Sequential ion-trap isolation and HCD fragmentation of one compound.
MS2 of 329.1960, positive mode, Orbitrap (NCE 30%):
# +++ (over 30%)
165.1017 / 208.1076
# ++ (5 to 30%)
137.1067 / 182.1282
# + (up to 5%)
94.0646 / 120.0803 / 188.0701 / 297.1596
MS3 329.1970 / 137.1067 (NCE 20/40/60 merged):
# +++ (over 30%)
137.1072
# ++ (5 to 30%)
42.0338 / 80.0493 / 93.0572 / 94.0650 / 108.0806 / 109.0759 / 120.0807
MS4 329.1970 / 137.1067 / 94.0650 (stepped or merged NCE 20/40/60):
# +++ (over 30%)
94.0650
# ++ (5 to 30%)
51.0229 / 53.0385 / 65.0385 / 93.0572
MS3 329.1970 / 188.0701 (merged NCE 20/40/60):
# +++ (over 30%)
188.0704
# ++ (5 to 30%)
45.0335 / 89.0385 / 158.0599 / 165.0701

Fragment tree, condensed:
C18H25N4O2+, minus C10H12N2O2 gives C8H13N2+, minus C2H5N gives C6H8N+
1. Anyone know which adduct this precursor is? [M+H]+
2. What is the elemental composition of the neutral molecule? C18H24N4O2
3. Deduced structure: Cc1c(C2CCN(C(=O)NCCc3ccccc3)CC2)noc1N
4. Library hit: 4-(5-AMINO-4-METHYL-1,2-OXAZOL-3-YL)-N-(2-PHENYLETHYL)PIPERIDINE-1-CARBOXAMIDE
